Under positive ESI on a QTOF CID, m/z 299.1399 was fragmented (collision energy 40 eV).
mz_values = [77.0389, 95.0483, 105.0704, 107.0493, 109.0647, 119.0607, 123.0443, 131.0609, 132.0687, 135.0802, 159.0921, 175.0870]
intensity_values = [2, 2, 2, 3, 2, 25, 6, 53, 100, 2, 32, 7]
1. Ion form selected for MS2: [M+H]+
2. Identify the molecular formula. C17H18N2O3
3. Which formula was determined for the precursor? C17H19N2O3+
4. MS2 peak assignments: 175.0870 C10H11N2O+; 159.0921 C10H11N2+; 132.0687 C8H8N2+; 131.0609 C8H7N2+; 119.0607 C7H7N2+
5. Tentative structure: COc1ccc(OCC(O)Cn2cnc3ccccc32)cc1
6. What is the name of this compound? 1-(1H-1,3-benzodiazol-1-yl)-3-(4-methoxyphenoxy)propan-2-ol
